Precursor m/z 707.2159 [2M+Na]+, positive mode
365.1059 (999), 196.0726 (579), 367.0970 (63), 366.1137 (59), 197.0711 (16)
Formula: C17H18N4O2S
Precursor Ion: C34H36N8NaO4S2+
Groups: sulfonamide, benzene ring, pyridine, pyrazole
Smiles: CCc1ccc(S(=O)(=O)Nc2ccn(Cc3ccccn3)n2)cc1
Instrument: Bruker timsTOF Pro 2
Collision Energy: 60 eV
Ccs: 255.5
